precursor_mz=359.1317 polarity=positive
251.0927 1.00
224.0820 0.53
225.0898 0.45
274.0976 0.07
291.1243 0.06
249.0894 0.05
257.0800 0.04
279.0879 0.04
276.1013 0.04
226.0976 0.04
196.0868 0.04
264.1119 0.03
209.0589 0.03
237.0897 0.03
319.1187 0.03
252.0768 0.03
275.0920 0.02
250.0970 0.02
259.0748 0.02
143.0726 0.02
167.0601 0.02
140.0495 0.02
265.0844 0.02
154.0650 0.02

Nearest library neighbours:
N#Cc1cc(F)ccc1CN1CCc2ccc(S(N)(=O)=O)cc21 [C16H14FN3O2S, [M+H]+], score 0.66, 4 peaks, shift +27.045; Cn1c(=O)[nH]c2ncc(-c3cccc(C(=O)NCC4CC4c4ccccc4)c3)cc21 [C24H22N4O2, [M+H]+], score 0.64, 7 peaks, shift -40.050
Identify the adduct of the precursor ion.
[M+H]+
Candidate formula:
C18H16F2N4O2
Give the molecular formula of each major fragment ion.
291.1243 C17H15N4O+, 251.0927 C14H11N4O+, 224.0820 C13H10N3O+
Annotated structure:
Cn1c(=O)[nH]c2ncc(-c3cccc(C(=O)NC4(C(F)F)CC4)c3)cc21
Compound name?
N-[1-(difluoromethyl)cyclopropyl]-3-{1-methyl-2-oxo-1H,2H,3H-imidazo[4,5-b]pyridin-6-yl}benzamide
Which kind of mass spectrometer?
Orbitrap ID-X
Collision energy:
60% (normalized)
